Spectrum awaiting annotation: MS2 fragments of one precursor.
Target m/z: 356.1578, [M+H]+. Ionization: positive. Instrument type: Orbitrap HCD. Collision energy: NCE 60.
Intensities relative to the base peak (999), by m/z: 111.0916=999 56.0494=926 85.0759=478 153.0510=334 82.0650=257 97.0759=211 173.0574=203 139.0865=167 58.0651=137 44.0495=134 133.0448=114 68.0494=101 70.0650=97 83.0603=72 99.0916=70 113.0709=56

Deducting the [M+H]+ adduct from the precursor gives 356.1578 - 1.0073 = 355.1505 Da.
Of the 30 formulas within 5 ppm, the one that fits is C17H20F3N3O2 (-0.7 ppm, RDBE 8).
Annotated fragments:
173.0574 C9H8F3+, loss of C8H13N3O2
153.0510 C9H7F2+, loss of C8H14FN3O2
111.0916 C6H11N2+, loss of C11H10F3NO2
97.0759 C5H9N2+, loss of C12H12F3NO2
85.0759 C4H9N2+, loss of C13H12F3NO2
82.0650 C5H8N+, loss of C12H13F3N2O2
56.0494 C3H6N+, loss of C14H15F3N2O2
Structural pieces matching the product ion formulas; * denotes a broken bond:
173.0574 *CCc1ccc(C(F)(F)F)cc1
56.0494 *C1CN(*)C1
Conclusion: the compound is O=C1CN(C2CN(C(=O)CCc3ccc(C(F)(F)F)cc3)C2)CCN1, formula C17H20F3N3O2.
